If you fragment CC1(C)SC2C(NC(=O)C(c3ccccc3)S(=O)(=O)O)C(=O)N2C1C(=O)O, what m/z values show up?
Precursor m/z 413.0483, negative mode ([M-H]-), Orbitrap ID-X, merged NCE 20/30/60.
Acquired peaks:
Mass      Rel. Int. Annotation
=============================
80.9648   100       HO3S-
413.0462  61        C16H17N2O7S2-
79.9569   33        O3S-
254.0118  18        C10H8NO5S-
146.0607  13        C9H8NO-
210.0223  10        C9H8NO3S-
116.0501  8         C8H6N-
335.0691  8         C15H15N2O5S-
196.9907  5         C8H5O4S-
291.0795  4         C14H15N2O3S-
119.0496  3         C8H7O-
214.0171  3         C8H8NO4S-
